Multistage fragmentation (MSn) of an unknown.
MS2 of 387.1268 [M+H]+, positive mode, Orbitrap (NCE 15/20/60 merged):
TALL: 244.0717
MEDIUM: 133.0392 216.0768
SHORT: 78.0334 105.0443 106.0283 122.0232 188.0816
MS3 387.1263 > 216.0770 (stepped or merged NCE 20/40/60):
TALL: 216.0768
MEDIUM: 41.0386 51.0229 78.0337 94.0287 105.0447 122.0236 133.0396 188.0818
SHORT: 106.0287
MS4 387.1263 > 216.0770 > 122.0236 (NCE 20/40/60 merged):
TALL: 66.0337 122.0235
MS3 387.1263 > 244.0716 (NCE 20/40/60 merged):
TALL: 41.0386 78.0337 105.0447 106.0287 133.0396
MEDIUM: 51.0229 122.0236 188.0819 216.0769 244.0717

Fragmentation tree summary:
C19H17F2N4O3+ -(C8H7F2NO)-> C11H10N3O2+
C19H17F2N4O3+ -(C7H7F2N)-> C12H10N3O3+
1. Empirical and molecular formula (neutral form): C19H16F2N4O3
2. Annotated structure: O=C(Cn1cc(-c2nc(C3CC3)no2)ccc1=O)NCc1ccc(F)cc1F
